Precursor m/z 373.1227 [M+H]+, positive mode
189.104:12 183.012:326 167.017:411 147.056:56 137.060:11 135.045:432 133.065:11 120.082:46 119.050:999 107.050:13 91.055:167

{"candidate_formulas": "C16H21FN2O5S (-0.3 ppm), C19H20N2O4S (+2.8 ppm), C21H21ClO4 (+7.0 ppm), C12H17FN8O3S (+7.0 ppm), C16H16N6O5 (-7.5 ppm); 127 CHNOPSFCl formulas within 10 ppm", "formula": "C19H20N2O4S", "fragments": "183.012 C8H7O3S+; 167.017 C8H7O2S+; 119.050 C8H7O+", "diagnostic_ions": "91.055 = benzyl/tropylium", "smiles": "Cc1ccc(N2CCC(NS(=O)(=O)c3ccc4c(c3)CCO4)C2=O)cc1", "name": "N-[1-(4-methylphenyl)-2-oxopyrrolidin-3-yl]-2,3-dihydro-1-benzofuran-5-sulfonamide", "instrument": "Bruker timsTOF Pro 2", "collision_energy": "40 eV", "ccs": "191.1"}
